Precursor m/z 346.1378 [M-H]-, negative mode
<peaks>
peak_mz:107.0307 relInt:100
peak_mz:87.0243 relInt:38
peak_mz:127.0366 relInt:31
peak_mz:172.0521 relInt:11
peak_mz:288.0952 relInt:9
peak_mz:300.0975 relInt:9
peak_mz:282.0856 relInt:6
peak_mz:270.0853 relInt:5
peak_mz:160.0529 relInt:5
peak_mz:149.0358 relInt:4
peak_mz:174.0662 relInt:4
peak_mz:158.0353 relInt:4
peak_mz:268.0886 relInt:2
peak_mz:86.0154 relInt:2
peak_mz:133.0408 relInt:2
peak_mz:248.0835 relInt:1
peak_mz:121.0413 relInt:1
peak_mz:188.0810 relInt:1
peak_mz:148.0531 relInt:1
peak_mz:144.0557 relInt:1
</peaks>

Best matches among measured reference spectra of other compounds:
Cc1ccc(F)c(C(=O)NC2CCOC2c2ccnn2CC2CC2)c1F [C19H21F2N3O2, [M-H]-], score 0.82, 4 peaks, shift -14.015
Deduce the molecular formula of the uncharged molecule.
C18H19F2N3O2
What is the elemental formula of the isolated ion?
C18H18F2N3O2-
What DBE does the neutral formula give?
10
What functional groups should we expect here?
amide; benzene ring; pyridine; morpholine
Candidate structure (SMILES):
Cc1nc(N2CCOCC2)ccc1NC(=O)c1cccc(C(F)F)c1
Common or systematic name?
3-(difluoromethyl)-N-[2-methyl-6-(morpholin-4-yl)pyridin-3-yl]benzamide
Instrument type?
Bruker timsTOF Pro 2
Energy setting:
60 eV
CCS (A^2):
189.0
